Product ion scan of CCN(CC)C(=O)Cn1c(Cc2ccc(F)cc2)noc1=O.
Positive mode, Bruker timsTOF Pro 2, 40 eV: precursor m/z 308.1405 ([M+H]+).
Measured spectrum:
strong (>30%): 109.0455 135.0488 163.0677
medium (5-30%): 124.0566 146.0412
weak (<5%): 74.0971 83.0297 86.0972 108.0375 127.0877 150.0597
